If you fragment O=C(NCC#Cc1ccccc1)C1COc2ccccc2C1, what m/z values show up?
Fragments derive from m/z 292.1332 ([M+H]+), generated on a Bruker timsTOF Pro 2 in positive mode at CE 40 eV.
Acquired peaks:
'161.0603','4' [C10H9O2+] '160.0760','2' [C10H10NO+] '133.0653','100' [C9H9O+] '115.0547','19' [C9H7+] '107.0497','9' [C7H7O+] '105.0702','47' [C8H9+] '103.0549','3' [C8H7+] '91.0544','3' [C7H7+] '79.0541','3' [C6H7+] '77.0384','3' [C6H5+]
